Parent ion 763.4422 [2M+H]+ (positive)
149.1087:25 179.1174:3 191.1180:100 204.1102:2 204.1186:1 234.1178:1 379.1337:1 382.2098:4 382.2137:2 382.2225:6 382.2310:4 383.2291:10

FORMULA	C21H27N5O2
FRAGMENTS	382.2225 C21H28N5O2+; 191.1180 C11H15N2O+; 149.1087 C9H13N2+
RDBE	11
SMILES	CC1CN(c2ccc(CNC(=O)N(Cc3ccccn3)C3CC3)cn2)CCO1
INSTRUMENT	Bruker timsTOF Pro 2
COLLISION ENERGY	40 eV
